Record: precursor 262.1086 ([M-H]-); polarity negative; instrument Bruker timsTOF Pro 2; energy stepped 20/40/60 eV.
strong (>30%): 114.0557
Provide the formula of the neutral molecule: C14H17NO4
Structural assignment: COc1ccccc1CC(=O)N1CCCC1C(=O)O
